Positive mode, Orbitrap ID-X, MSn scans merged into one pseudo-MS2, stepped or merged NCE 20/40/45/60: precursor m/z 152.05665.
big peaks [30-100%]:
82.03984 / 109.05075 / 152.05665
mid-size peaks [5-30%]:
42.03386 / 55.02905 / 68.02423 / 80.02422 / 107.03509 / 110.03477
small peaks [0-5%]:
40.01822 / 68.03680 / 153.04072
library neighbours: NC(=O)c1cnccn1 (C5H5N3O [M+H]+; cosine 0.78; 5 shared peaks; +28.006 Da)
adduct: [M+H]+
formula: C5H5N5O
fragments: 109.05075 C4H5N4+, 107.03509 C4H3N4+
smiles: Nc1nc(=O)n2ccnc2[nH]1
